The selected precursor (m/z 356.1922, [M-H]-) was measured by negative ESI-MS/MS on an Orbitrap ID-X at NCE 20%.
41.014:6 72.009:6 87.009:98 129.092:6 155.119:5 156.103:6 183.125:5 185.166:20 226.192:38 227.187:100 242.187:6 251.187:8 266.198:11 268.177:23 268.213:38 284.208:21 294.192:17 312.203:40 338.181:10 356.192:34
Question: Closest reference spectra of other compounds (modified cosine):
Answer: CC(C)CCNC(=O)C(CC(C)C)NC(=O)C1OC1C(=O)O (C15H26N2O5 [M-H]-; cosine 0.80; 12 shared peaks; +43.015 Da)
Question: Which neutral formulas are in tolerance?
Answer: C16H28FN5OS (-1.1 ppm), C19H27N5S (+2.1 ppm), C18H32ClN3S (-3.0 ppm), C15H27N5O5 (-4.9 ppm), C11H23F4N9 (-5.0 ppm); 18 CHNOPSFCl formulas within 5 ppm
Question: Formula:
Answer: C15H27N5O5
Question: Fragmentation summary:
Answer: 312.203 C14H26N5O3-, 294.192 C14H24N5O2-, 284.208 C13H26N5O2-, 268.213 C13H26N5O-, 268.177 C12H22N5O2-, 227.187 C11H23N4O-, 185.166 C10H21N2O-, 87.009 C3H3O3-
Question: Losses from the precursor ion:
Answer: CO2 (carbon dioxide) to 312.203
Question: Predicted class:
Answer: Organoheterocyclic compounds > Epoxides > Oxirane carboxylic acids and derivatives
Question: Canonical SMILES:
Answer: CC(C)CC(NC(=O)C1OC1C(=O)O)C(=O)NCCCCN=C(N)N
